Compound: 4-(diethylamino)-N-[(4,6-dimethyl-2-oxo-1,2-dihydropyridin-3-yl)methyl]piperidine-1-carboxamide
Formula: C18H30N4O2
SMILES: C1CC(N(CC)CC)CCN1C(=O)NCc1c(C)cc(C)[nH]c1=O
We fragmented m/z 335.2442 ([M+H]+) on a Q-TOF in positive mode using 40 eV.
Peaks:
>30% | 136.076 [C8H10NO+]
5-30% | 84.082 [C5H10N+]
<5% | 157.171 [C9H21N2+] 108.082 [C7H10N+]
CCS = 178.9
